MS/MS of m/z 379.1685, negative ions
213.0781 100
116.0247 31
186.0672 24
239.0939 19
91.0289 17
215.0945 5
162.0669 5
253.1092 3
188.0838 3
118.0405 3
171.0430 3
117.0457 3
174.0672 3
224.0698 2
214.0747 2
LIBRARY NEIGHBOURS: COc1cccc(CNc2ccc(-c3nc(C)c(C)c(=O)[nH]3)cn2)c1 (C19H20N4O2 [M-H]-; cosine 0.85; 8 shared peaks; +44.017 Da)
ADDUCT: [M-H]-
FORMULA: C20H21FN6O
FRAGMENTS: 239.0939 C13H11N4O-; 213.0781 C11H9N4O-; 186.0672 C10H8N3O-
SMILES: CCc1cc(=O)[nH]c(-c2ccc(NC3CCN(c4ncccc4F)C3)nc2)n1
NAME: 6-ethyl-2-(6-{[1-(3-fluoropyridin-2-yl)pyrrolidin-3-yl]amino}pyridin-3-yl)-3,4-dihydropyrimidin-4-one
INSTRUMENT: Bruker timsTOF Pro 2
COLLISION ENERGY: 60 eV
CCS: 218.1
